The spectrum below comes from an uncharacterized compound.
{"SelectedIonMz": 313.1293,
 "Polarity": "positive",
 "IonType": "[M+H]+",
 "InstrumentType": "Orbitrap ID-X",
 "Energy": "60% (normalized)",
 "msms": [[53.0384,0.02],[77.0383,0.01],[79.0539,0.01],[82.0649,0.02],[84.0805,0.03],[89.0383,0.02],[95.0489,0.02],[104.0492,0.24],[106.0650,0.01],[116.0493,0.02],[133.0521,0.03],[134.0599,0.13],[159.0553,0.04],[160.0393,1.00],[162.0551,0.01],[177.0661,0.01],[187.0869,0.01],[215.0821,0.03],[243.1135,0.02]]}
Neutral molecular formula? C16H16N4O3. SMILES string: Cc1ccc2oc(C(=O)N3CCCCC3c3ncon3)cc2n1.
